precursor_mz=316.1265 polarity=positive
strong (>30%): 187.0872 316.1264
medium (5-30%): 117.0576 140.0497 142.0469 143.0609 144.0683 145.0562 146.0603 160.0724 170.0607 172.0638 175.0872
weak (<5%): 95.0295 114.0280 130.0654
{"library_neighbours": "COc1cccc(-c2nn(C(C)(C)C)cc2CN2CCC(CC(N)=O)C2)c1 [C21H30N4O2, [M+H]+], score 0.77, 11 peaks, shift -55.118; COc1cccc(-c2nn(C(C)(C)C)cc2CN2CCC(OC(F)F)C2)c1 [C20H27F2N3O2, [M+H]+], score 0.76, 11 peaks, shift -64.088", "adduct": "[M+H]+", "formula": "C17H15F2N3O", "fragments": "187.0872 C11H11N2O+, 175.0872 C10H11N2O+, 142.0469 C7H6F2N+", "groups": "methoxy, aniline nitrogen, benzene ring, pyrazole, aryl fluoride", "smiles": "c1(CNc2cccc(F)c2F)c[nH]nc1-c1ccc(OC)cc1", "instrument": "Bruker timsTOF Pro 2", "collision_energy": "stepped 20/40/60 eV", "ccs": "176.1"}
